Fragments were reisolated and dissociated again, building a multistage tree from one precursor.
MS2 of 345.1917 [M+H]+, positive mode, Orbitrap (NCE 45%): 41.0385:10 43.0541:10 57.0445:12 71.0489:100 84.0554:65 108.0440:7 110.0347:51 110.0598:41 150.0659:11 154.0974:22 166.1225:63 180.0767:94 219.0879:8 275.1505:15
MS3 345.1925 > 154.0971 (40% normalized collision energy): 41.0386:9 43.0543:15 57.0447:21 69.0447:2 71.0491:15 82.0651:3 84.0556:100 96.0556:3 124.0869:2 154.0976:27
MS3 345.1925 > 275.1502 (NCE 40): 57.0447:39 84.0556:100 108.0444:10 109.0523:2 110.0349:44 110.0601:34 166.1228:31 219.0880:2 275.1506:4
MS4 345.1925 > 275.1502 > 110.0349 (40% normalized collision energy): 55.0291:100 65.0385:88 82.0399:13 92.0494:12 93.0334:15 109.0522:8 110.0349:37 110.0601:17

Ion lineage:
C18H25N4O3+ -(C11H13NO2)-> C7H12N3O+
C18H25N4O3+ -(C4H6O)-> C14H19N4O2+ -(C10H15NO)-> C4H4N3O+
{"formula": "C18H24N4O3", "smiles": "CCCCOc1ccc(NC(=O)Nc2cnn(C3CCOC3)c2)cc1"}
